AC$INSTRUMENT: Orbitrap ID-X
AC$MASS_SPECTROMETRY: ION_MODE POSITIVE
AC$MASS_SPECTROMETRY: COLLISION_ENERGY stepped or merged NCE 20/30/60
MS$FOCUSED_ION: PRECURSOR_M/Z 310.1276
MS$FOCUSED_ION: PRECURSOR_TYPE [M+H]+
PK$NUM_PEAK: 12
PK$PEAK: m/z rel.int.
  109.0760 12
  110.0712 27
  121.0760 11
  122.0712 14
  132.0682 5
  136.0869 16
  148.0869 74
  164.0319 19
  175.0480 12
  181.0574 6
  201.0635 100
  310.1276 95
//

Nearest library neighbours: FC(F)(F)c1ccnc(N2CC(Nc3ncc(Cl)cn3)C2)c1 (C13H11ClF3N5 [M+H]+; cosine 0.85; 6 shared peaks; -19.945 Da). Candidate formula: C14H14F3N5. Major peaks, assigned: 201.0635 C9H8F3N2+, 181.0574 C9H7F2N2+, 175.0480 C7H6F3N2+, 148.0869 C8H10N3+, 136.0869 C7H10N3+, 122.0712 C6H8N3+, 121.0760 C7H9N2+, 110.0712 C5H8N3+. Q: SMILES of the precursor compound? Cc1cc(NC2CN(c3cc(C(F)(F)F)ccn3)C2)ncn1.
